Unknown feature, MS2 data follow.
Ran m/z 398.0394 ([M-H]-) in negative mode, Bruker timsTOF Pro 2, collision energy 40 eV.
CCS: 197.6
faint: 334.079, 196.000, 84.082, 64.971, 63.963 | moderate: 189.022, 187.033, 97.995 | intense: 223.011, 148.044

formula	C16H18ClN3O3S2
smiles	CC1CN(C(=O)Nc2ncc(Cc3ccccc3Cl)s2)CCS1(=O)=O
